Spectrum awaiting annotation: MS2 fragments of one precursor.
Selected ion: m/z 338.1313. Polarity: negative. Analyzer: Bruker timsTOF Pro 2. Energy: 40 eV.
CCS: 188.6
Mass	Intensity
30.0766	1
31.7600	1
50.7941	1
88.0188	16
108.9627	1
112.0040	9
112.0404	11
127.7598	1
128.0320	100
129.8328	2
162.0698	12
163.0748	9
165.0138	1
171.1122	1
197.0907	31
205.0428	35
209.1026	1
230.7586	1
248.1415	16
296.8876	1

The [M-H]- assignment implies a neutral mass of 338.1313 + 1.0073 = 339.1386 Da.
Mass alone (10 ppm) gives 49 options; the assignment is C16H19F2N3O3, error -2.6 ppm, RDBE 8.
Consistent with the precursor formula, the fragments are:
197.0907 C10H11F2N2-, loss of C6H7NO3
128.0320 C6H4F2N-, loss of C10H14N2O3
112.0404 C5H6NO2-, loss of C11H12F2N2O
112.0040 C4H2NO3-, loss of C12H16F2N2
88.0188 C6H2N-, loss of C10H16F2N2O3
Annotated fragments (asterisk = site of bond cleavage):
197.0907 *N1CCN(c2cc(F)ccc2F)CC1
128.0320 *N(*)c1cc(F)ccc1F
112.0404 *C1CCC(C(=O)O)N1
Confirmed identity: (2S,5R)-5-[4-(2,5-difluorophenyl)piperazine-1-carbonyl]pyrrolidine-2-carboxylic acid, C16H19F2N3O3, O=C(O)C1CCC(C(=O)N2CCN(c3cc(F)ccc3F)CC2)N1
